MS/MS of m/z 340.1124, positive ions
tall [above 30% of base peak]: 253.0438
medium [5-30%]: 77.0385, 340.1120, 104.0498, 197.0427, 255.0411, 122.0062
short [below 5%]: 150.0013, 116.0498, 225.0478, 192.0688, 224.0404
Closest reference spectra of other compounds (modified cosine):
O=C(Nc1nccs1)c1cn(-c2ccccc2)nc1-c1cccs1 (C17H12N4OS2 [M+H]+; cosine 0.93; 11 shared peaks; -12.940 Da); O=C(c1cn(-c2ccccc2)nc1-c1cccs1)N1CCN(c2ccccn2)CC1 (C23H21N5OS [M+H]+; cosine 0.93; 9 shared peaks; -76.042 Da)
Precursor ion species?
[M+H]+
Which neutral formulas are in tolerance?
C18H17N3O2S (+2.9 ppm), C10H22ClN7S2 (-4.5 ppm), C13H18ClN7S (+5.4 ppm), C13H17F4N3OS (+6.7 ppm); 75 CHNOPSFCl formulas within 10 ppm
Which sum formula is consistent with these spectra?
C18H17N3O2S
Annotated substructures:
amide; benzene ring; morpholine; thiophene; pyrazole
What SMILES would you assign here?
O=C(c1cn(-c2ccccc2)nc1-c1cccs1)N1CCOCC1
Which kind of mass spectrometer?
Bruker timsTOF Pro 2
Collision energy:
20/40/60 eV combined
Collision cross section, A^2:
181.4
